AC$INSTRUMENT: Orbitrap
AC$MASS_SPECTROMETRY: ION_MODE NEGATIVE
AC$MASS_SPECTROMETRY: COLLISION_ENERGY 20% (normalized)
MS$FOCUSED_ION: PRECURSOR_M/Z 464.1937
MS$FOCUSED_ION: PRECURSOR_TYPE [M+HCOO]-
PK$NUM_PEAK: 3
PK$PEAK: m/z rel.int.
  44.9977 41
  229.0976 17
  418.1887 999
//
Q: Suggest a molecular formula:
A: C23H25N5O3
Q: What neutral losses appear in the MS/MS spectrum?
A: CH2O2 (formic acid from the adduct) to 418.1887
Q: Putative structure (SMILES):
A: COc1cc(OC)cc(-c2cccc(NC(=O)C3CCN(c4cnccn4)CC3)n2)c1
